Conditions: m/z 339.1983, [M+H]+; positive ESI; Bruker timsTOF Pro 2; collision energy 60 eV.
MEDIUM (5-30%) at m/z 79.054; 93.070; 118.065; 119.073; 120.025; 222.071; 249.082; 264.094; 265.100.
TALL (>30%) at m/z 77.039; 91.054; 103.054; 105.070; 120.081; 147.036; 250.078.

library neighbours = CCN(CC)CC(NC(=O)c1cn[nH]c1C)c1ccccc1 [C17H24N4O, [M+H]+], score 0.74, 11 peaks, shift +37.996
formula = C20H23FN4
precursor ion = C20H24FN4+
fragments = 250.078 C15H9FN3+; 147.036 C8H4FN2+; 77.039 C6H5+
smiles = CCN(CC)Cc1cccc(CNc2ncnc3ccc(F)cc23)c1
name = N-({3-[(diethylamino)methyl]phenyl}methyl)-6-fluoroquinazolin-4-amine
